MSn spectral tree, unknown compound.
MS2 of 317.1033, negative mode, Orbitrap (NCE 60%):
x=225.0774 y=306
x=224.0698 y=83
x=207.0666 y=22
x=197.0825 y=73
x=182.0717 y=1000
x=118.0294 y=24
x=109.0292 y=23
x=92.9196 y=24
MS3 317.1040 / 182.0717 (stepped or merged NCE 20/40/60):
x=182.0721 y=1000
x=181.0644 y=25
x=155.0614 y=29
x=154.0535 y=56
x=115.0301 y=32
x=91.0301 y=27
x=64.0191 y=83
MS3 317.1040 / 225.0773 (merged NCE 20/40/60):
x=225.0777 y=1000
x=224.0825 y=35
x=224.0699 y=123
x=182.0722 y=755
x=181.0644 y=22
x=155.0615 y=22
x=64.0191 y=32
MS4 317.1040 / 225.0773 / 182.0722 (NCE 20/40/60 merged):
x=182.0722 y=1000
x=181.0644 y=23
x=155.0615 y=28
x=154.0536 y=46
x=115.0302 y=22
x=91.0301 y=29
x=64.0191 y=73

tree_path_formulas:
C18H13N4O2-, minus C7H5NO2 gives C11H8N3-
C18H13N4O2-, minus C6H4O gives C12H9N4O-, minus CHNO gives C11H8N3-
1. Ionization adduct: [M-H]-
2. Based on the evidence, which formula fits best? C18H14N4O2
3. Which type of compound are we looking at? Organoheterocyclic compounds > Pyrroles > Substituted pyrroles
4. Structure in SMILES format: Nc1cccc(-c2cc3c(Oc4cccc(O)c4)ncnc3[nH]2)c1
